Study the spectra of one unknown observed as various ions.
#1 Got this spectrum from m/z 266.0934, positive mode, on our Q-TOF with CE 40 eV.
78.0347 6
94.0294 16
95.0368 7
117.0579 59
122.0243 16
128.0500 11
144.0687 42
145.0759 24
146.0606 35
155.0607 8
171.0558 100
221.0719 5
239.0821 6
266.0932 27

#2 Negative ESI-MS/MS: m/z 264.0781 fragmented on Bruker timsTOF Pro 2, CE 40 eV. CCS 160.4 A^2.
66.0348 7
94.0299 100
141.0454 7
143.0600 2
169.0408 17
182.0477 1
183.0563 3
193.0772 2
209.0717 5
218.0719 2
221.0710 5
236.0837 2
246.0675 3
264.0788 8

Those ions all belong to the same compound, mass 265.0861 from 266.0934 as [M+H]+; 265.0854 from 264.0781 as [M-H]-.
FORMULA: C15H11N3O2
FRAGMENTS: from the [M-H]- precursor, 169.0408 C10H5N2O-, 141.0454 C9H5N2-, 94.0299 C5H4NO-, 66.0348 C4H4N-
SMILES: O=C(Nc1cnc2ccccc2c1)c1cc[nH]c(=O)c1
